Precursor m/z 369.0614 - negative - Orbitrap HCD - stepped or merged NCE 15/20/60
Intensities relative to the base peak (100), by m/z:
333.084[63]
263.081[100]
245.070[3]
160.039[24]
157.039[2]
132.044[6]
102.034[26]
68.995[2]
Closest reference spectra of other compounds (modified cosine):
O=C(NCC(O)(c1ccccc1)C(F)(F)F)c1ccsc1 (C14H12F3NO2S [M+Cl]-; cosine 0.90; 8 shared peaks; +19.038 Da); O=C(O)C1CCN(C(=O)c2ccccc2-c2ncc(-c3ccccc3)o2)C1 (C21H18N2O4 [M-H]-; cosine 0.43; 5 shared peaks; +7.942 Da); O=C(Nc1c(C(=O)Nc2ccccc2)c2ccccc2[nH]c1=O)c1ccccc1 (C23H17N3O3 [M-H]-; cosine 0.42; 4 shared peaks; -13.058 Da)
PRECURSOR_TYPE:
[M+Cl]-
Formula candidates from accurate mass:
C12H14ClF3N6 (-0.2 ppm), C8H20Cl2N6O4 (-0.9 ppm), C17H13F3N2O2 (-2.7 ppm); 47 CHNOPSFCl formulas within 5 ppm
Q: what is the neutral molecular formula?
C17H13F3N2O2
What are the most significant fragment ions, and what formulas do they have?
333.084 C17H12F3N2O2-; 132.044 C8H6NO-; 102.034 C7H4N-
Which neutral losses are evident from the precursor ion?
ClH (hydrogen chloride) to 333.084
SMILES:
c1(C#N)cccc(C(=O)NCC(O)(c2ccccc2)C(F)(F)F)c1
